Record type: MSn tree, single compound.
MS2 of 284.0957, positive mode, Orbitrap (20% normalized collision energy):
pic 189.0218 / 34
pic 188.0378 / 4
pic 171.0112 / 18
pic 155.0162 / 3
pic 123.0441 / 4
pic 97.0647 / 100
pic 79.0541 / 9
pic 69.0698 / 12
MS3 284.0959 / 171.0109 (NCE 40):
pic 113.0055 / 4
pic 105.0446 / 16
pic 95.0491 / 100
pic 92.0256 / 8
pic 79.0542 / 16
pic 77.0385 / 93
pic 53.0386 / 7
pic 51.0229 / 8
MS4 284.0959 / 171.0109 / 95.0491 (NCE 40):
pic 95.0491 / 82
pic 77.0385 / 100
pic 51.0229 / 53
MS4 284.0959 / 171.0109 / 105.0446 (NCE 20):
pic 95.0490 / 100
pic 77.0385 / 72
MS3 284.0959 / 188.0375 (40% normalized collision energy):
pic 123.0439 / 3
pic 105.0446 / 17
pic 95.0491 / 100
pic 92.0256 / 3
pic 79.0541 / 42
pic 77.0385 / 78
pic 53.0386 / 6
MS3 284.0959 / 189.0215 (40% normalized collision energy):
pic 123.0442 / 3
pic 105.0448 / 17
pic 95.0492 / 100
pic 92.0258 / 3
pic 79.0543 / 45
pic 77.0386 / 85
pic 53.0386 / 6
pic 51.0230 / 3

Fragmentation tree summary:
C13H18NO4S+, minus C6H11NO gives C7H7O3S+, minus CO2S gives C6H7O+
C13H18NO4S+, minus C6H8O gives C7H10NO3S+
{"adduct": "[M+H]+", "formula": "C13H17NO4S", "smiles": "COc1ccccc1S(=O)(=O)NC(=O)C1CC1(C)C", "name": "(1S)-N-(2-methoxybenzenesulfonyl)-2,2-dimethylcyclopropane-1-carboxamide"}
